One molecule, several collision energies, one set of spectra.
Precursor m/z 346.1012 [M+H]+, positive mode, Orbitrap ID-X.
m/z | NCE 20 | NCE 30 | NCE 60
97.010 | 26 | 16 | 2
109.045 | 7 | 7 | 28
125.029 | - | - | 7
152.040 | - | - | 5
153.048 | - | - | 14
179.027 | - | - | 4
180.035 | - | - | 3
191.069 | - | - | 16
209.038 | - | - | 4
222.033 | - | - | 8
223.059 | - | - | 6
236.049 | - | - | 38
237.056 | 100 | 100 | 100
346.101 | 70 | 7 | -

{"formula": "C17H16FN3O2S", "smiles": "Cc1cnc2c(c1SCc1ccccc1F)c(=O)n(C)c(=O)n2C"}
